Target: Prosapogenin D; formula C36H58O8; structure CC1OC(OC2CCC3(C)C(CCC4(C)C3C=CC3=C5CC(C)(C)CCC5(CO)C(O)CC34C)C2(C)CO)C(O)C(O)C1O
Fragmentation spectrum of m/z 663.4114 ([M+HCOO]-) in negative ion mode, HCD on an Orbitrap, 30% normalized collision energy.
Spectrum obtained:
-----
#1 mz: 44.998, RelativeIntensity: 100, annotation: CHO2-
#2 mz: 617.405, RelativeIntensity: 61, annotation: C36H57O8-
#3 mz: 145.050, RelativeIntensity: 45, annotation: C6H9O4-
#4 mz: 59.013, RelativeIntensity: 17, annotation: C2H3O2-
#5 mz: 101.024, RelativeIntensity: 10, annotation: C4H5O3-
#6 mz: 85.029, RelativeIntensity: 8, annotation: C4H5O2-
-----
